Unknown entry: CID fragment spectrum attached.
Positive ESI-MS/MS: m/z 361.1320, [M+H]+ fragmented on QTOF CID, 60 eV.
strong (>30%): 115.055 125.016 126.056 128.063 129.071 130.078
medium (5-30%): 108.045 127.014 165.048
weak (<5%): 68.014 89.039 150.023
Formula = C19H21ClN2O3
Smiles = Cc1cc(O)cc(=O)n1CCC(=O)NC(c1ccc(Cl)cc1)C1CC1
